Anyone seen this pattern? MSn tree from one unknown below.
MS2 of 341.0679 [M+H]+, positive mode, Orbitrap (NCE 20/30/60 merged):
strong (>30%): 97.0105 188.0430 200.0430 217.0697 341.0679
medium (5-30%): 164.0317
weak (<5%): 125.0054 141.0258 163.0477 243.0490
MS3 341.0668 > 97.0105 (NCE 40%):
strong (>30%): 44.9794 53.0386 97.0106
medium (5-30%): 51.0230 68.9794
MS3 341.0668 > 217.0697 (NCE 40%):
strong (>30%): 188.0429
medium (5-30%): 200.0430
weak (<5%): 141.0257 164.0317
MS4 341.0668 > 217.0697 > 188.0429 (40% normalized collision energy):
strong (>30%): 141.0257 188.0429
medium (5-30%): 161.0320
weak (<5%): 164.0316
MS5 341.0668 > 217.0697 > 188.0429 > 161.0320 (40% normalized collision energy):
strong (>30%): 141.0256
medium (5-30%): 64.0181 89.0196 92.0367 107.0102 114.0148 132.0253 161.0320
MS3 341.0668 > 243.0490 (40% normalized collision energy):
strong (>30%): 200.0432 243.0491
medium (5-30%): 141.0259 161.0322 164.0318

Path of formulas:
C14H12F3N4OS+ -(C9H7F3N4O)-> C5H5S+
C14H12F3N4OS+ -(C6H4OS)-> C8H8F3N4+ -(CH3N)-> C7H5F3N3+ -(CHN)-> C6H4F3N2+
C14H12F3N4OS+ -(C5H6S)-> C9H6F3N4O+
Give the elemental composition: C14H11F3N4OS
Structure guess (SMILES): O=C(Cc1ccsc1)NCc1nnc2cc(C(F)(F)F)ccn12
